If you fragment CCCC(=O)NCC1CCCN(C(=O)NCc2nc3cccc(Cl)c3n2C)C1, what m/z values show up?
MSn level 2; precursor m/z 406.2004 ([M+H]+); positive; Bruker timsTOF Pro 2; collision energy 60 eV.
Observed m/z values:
+++ [30-100%]: 179.0378
++ [5-30%]: 98.0969	222.0441
+ [0-5%]: 115.1235	141.1029	143.0613	185.1656
CCS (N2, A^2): 195.1
